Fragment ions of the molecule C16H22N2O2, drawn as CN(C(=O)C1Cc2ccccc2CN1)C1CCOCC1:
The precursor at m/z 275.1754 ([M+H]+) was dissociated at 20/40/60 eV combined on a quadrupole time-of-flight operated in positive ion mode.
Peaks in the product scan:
{132.0818, 100} C9H10N+
{130.0661, 42} C9H8N+
{117.0580, 10} C8H7N+
{116.1077, 8} C6H14NO+
{275.1752, 8} C16H23N2O2+
{115.0551, 7} C9H7+
{105.0707, 6} C8H9+
{103.0546, 3} C8H7+
Ion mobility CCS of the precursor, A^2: 167.9
